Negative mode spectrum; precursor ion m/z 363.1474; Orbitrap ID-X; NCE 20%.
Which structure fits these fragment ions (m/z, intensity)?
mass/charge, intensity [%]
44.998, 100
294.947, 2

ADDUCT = [M+HCOO]-
NEUTRAL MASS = 318.1492
FORMULA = C16H19FN4O2
RDBE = 9
SMILES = Cc1cc(F)ccc1C(O)Cn1cc(CN2CCCC2=O)nn1
